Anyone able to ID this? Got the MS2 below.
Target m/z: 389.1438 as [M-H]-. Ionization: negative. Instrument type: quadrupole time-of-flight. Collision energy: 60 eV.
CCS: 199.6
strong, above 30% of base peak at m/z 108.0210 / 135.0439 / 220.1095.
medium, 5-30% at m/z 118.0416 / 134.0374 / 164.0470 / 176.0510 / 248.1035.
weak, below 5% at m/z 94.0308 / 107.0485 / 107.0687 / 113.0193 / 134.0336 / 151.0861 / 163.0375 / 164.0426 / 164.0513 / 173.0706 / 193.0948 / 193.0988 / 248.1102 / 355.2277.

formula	C19H20F2N4O3
smiles	O=C(Nc1cnn(CC2CCCO2)c1)C1CC(=O)N(c2ccc(F)cc2F)C1
